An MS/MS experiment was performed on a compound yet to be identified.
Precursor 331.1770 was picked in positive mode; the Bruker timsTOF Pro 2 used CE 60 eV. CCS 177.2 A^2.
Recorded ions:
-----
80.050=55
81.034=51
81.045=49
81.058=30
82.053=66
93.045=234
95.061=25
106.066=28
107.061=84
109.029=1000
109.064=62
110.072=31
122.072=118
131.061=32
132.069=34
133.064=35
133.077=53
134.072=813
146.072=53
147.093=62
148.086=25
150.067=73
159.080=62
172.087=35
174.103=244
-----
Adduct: [M+H]+
Formula: C17H22N4O3
Smiles: COC1CC(CNC(=O)c2occc2C)N(c2cc(C)ncn2)C1
